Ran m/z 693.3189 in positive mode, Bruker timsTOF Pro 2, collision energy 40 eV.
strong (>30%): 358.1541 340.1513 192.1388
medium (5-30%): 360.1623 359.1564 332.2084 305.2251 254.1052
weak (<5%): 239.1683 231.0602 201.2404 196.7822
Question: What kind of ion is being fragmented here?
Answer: [2M+Na]+
Question: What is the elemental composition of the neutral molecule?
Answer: C20H21N3O2
Question: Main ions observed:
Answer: 192.1388 C12H18NO+
Question: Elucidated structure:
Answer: N#Cc1ccc(C(=O)N(Cc2ccccc2)CC2(O)CCCC2)nc1
